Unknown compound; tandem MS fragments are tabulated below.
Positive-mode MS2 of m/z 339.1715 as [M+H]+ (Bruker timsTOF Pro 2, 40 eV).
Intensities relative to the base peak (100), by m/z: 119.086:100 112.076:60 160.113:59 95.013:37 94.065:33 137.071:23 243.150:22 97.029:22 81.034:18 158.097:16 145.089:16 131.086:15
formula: C20H22N2O3
smiles: Cc1ccc(C2CN(Cc3cc(-c4ccco4)on3)CCO2)c(C)c1
name: 2-(2,4-dimethylphenyl)-4-{[5-(furan-2-yl)-1,2-oxazol-3-yl]methyl}morpholine
